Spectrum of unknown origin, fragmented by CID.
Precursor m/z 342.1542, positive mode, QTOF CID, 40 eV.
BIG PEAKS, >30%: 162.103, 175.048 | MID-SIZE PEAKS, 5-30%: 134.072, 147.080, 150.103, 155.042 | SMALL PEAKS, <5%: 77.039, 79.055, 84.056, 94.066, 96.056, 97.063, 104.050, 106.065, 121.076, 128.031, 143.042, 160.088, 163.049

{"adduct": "[M+H]+", "neutral_mass": "341.1463", "precursor_ion": "C15H19F3N5O+", "fragments": "175.048 C7H6F3N2+; 134.072 C7H8N3+; 121.076 C7H9N2+; 94.066 C6H8N+; 84.056 C3H6N3+", "formula": "C15H18F3N5O", "rdbe": "8", "groups": "alcohol; aniline nitrogen; pyridine; trifluoromethyl", "smiles": "Cc1nnc(C2CC(O)C(CNc3cccc(C(F)(F)F)n3)C2)[nH]1"}
